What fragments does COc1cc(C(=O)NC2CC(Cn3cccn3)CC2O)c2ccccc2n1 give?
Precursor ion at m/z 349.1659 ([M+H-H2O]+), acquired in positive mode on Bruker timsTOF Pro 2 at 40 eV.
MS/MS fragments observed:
mz;Height %;Ion
155.0607;100;C10H7N2+
69.0456;36;C3H5N2+
160.0762;24;C10H10NO+
114.0520;10;
77.0385;8;C6H5+
Collision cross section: 181.1
